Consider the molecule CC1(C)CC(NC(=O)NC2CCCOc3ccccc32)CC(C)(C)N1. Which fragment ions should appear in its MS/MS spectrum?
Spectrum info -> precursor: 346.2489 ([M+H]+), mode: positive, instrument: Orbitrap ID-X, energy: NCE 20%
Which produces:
s (> 30 %): 58.0648 [C3H8N+],157.1695 [C9H21N2+],183.1487 [C10H19N2O+],346.2480 [C20H32N3O2+]
m (5–30 %): 84.0805 [C5H10N+],140.1429 [C9H18N+],147.0800 [C10H11O+],164.1066 [C10H14NO+],172.1327,216.0764
w (≤ 5 %): 165.0708
